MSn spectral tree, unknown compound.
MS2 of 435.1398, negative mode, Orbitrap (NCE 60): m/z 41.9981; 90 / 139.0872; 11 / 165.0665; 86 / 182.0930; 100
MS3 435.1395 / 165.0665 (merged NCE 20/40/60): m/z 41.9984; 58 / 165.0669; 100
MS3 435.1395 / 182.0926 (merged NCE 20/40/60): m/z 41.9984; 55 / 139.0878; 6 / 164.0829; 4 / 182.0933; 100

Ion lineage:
C19H18F3N6O3-, minus C11H9F3N4O gives C8H9N2O2-
C19H18F3N6O3-, minus C11H6F3N3O gives C8H12N3O2-
adduct	[M-H]-
formula	C19H19F3N6O3
smiles	O=C(NCC1CCCC12NC(=O)NC2=O)Nc1ccn(-c2cccc(C(F)(F)F)c2)n1
